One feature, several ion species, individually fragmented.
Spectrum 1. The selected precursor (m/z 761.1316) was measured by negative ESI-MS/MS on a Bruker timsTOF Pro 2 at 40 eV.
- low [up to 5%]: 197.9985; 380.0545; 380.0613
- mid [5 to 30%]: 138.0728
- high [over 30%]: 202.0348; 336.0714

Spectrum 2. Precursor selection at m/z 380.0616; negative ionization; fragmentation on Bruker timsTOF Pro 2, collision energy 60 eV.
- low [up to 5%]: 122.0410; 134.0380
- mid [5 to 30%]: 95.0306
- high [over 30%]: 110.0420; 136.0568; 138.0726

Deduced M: 381.0694 from 761.1316 as [2M-H]-; 381.0689 from 380.0616 as [M-H]-.
Anyone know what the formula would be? C17H16FNO6S. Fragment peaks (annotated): from the [M-H]- precursor, 138.0726 C8H9FN-, 136.0568 C8H7FN-, 110.0420 C6H5FN-, 95.0306 C6H4F-. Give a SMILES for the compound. CCN(c1cccc(F)c1)S(=O)(=O)c1cc2c(c(C(=O)O)c1)OCCO2.
